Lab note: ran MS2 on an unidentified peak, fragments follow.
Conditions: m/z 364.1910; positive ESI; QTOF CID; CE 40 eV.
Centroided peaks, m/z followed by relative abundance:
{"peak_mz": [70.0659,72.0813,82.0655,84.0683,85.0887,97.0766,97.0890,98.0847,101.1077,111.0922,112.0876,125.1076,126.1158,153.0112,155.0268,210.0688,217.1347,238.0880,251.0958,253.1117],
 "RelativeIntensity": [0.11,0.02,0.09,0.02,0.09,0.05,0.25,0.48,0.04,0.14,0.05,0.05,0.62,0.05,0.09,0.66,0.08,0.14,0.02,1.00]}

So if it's [M+H]+, the molecule itself is 364.1910 - 1.0073 = 363.1837 Da.
Entry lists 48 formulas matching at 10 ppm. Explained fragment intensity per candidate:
C14H27FN5O3P +0.5 ppm, 98%
C16H25N7OS -1.1 ppm, 100%
C18H26ClN5O +3.1 ppm, 100%
C17H26N5O2P +3.6 ppm, 96%
C14H30N5O2PS -5.7 ppm, 98%
Fragments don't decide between C18H26ClN5O and C16H25N7OS here. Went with C18H26ClN5O (+3.1 ppm, RDBE 8).
Main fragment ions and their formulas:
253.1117 C13H18ClN2O+, loss of C5H9N3
210.0688 C11H13ClNO+, loss of C7H14N4
155.0268 C8H8ClO+, loss of C10H19N5
126.1158 C7H14N2+, loss of C11H13ClN3O
111.0922 C6H11N2+, loss of C12H16ClN3O
98.0847 C5H10N2+, loss of C13H17ClN3O
97.0890 C6H11N+, loss of C12H16ClN4O
82.0655 C5H8N+, loss of C13H19ClN4O
70.0659 C4H8N+, loss of C14H19ClN4O
Solution: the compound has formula C18H26ClN5O and SMILES O(CCN1CCN(Cc2nnc(C)n2CC)CC1)c1ccccc1Cl.
